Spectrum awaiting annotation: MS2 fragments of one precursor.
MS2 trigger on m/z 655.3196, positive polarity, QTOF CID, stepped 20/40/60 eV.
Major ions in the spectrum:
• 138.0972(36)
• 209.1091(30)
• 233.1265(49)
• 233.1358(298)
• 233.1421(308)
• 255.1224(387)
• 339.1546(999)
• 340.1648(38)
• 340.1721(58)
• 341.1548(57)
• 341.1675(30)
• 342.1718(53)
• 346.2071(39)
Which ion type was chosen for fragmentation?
[2M+Na]+
Give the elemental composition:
C15H20N6O2
Detected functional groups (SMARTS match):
amide, tertiary amine, piperidine, pyrimidine
Name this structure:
1-[1-(3-methyl-1,2,4-oxadiazol-5-yl)ethyl]-N-(pyrimidin-2-yl)piperidine-4-carboxamide
Enter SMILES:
Cc1noc(C(C)N2CCC(C(=O)Nc3ncccn3)CC2)n1
